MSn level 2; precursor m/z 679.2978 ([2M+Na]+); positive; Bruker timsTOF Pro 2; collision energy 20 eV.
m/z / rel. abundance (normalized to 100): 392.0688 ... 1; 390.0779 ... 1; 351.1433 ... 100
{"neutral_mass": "328.1535", "formula": "C17H20N4O3", "fragments": "351.1433 C17H20N4NaO3+"}
